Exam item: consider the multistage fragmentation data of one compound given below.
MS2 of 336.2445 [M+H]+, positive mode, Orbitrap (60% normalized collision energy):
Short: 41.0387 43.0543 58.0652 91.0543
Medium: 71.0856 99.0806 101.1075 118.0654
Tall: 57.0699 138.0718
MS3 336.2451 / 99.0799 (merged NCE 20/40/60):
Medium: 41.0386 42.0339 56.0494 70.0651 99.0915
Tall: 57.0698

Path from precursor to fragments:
C19H31FN3O+, minus C13H20FN3 gives C6H11O+
1. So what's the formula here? C19H30FN3O
2. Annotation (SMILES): CN1CCN(C(CNC(=O)CC(C)(C)C)c2ccc(F)cc2)CC1
